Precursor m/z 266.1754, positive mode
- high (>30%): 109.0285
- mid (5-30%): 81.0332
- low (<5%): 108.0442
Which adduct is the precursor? [M+H]+
Uncharged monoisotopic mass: 265.1678
Possible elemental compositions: C15H23NO3 (+1.2 ppm), C13H25F2NS (+2.1 ppm), C12H24FNO4 (-3.1 ppm), C10H24ClN5O (+4.5 ppm), C8H20FN7O2 (+7.1 ppm); 8 CHNOPSFCl formulas within 10 ppm
Predicted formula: C15H23NO3
What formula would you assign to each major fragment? 109.0285 C6H5O2+; 81.0332 C5H5O+
What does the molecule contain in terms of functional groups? amide, alcohol, furan
What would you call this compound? N-cyclohexyl-N-(3-hydroxypropyl)-3-methylfuran-2-carboxamide
Any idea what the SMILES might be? C1CCCCC1N(CCCO)C(=O)c1occc1C
Which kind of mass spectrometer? Bruker timsTOF Pro 2
Energy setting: 60 eV
CCS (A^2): 160.6
